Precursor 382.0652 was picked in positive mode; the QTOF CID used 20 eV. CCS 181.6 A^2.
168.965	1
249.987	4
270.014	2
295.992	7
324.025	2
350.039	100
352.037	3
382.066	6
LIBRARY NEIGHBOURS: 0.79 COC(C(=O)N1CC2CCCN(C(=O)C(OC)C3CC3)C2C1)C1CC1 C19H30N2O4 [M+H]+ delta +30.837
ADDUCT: [M+H]+
FORMULA: C17H20BrNO4
FRAGMENTS: 350.039 C16H17BrNO3+; 295.992 C12H11BrNO3+; 249.987 C11H9BrNO+
NEUTRAL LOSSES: CH4O (methanol) to 350.039
SMILES: COC(C(=O)N1CC(C(=O)O)C(c2ccc(Br)cc2)C1)C1CC1
